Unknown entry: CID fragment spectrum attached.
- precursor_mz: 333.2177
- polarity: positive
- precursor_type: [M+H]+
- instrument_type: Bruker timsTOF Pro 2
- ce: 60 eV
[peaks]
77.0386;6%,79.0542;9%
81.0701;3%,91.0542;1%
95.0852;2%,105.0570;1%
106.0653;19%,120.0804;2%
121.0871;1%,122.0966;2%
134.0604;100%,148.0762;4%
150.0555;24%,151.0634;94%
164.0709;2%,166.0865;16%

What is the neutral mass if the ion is [M+H]+? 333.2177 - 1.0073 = 332.2104 Da.
10 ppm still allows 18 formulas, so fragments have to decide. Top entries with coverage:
C19H28N2O3 +1.3 ppm, 98%
C13H29N6O2P +4.4 ppm, 52%
C12H25FN8O2 +5.9 ppm, 53%
Result: C19H28N2O3 explains the most MS/MS signal at +1.3 ppm, RDBE 7.
Interpreting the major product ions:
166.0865 C9H12NO2+, loss of C10H17NO
151.0634 C8H9NO2+, loss of C11H20NO
150.0555 C8H8NO2+, loss of C11H21NO
134.0604 C8H8NO+, loss of C11H21NO2
106.0653 C7H8N+, loss of C12H21NO3
In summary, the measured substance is CC1CCCC(NC(=O)COC(=O)c2ccc(N(C)C)cc2)C1C, of composition C19H28N2O3.
